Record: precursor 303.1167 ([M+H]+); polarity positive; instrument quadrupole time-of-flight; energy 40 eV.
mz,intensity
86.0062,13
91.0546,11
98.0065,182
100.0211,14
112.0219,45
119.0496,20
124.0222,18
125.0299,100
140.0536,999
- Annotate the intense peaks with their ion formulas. 140.0536 C7H10NS+, 125.0299 C6H7NS+, 112.0219 C5H6NS+
- Fragment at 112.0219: C5H6NS+
- Elemental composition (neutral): C16H18N2O2S
- Index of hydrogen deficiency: 9
- Suggested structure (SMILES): CCC(C)(NC(=O)C1Cc2ccccc2O1)c1nccs1
